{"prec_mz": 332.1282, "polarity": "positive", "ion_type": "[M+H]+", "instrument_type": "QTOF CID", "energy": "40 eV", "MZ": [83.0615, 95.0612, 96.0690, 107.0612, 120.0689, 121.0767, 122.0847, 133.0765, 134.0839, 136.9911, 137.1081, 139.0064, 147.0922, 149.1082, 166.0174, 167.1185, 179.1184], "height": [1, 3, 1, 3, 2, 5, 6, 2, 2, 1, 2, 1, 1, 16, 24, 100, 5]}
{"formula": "C16H18ClN5O", "fragments": "179.1184 C10H15N2O+, 167.1185 C9H15N2O+, 166.0174 C7H5ClN3+, 149.1082 C9H13N2+, 122.0847 C7H10N2+", "name": "3-chloro-6-({[(2R,3S)-2-(1-methyl-1H-imidazol-2-yl)oxan-3-yl]methyl}amino)pyridine-2-carbonitrile", "smiles": "Cn1ccnc1C1OCCCC1CNc1ccc(Cl)c(C#N)n1"}
